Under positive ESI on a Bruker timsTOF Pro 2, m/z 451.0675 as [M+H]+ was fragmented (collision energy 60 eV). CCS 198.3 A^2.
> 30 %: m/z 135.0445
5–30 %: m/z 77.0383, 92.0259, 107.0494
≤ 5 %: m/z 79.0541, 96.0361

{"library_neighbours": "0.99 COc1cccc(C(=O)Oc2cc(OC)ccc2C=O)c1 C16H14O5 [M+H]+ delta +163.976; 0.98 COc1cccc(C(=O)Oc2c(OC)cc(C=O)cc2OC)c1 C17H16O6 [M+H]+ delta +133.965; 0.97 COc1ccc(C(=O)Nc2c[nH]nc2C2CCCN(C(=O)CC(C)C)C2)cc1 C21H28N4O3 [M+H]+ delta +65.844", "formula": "C20H20BrFN2O4", "groups": "amide, methoxy, benzene ring, piperazine, aryl fluoride, aryl bromide", "smiles": "COc1ccc(C(=O)N2CCN(C(=O)COc3ccc(Br)cc3F)CC2)cc1"}
